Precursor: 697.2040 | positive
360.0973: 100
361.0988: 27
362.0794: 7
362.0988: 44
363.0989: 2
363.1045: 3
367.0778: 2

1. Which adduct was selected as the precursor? [2M+Na]+
2. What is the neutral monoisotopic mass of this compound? 337.1081
3. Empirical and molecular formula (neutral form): C17H20ClNO4
4. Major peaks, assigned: 360.0973 C17H20ClNNaO4+
5. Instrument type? Bruker timsTOF Pro 2
6. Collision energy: 20 eV
7. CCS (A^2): 243.4
